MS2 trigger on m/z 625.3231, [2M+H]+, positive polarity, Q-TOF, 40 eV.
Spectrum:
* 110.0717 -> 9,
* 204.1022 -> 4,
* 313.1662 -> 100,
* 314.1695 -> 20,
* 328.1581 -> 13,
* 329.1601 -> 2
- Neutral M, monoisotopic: 312.1586
- Precursor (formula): C34H41N8O4+
- Assign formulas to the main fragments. 313.1662 C17H21N4O2+, 204.1022 C12H14NO2+, 110.0717 C5H8N3+
- What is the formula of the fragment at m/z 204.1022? C12H14NO2+
- Neutral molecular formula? C17H20N4O2
- How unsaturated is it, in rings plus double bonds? 10
- Moieties: amide, lactam, benzene ring, pyrazole
- Structure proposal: Cc1ccccc1NC(=O)C1CCC(=O)N(c2cnn(C)c2)C1
- Which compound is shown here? 1-(1-methyl-1H-pyrazol-4-yl)-N-(2-methylphenyl)-6-oxopiperidine-3-carboxamide
